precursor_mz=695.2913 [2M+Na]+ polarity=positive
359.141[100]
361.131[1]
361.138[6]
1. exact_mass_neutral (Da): 336.1508
2. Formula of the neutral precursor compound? C17H24N2O3S
3. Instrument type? Bruker timsTOF Pro 2
4. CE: 60 eV
5. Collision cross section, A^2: 282.7
